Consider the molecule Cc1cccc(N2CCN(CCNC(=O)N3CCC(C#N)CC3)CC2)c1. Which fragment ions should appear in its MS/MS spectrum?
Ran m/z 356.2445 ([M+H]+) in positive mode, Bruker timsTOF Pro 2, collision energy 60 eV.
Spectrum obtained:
s, above 30% of base peak | 94.0654 [C6H8N+]	137.0716 [C7H9N2O+]	180.1141 [C9H14N3O+]
m, 5-30% | 67.0544 [C5H7+]	77.0387 [C6H5+]	109.0764 [C6H9N2+]	113.0714 [C5H9N2O+]	118.0653 [C8H8N+]	119.0733 [C8H9N+]	134.0972 [C9H12N+]	136.0874 [C7H10N3+]	174.1155 [C11H14N2+]
CCS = 191.4
